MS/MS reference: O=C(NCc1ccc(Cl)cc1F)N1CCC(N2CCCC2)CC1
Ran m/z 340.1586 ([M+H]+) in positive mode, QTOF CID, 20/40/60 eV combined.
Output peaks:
# >30%
84.0809 110.0967 153.1028 340.1595
# 5-30%
143.0063 155.1547 181.1341
# <5%
269.0856
CCS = 170.9
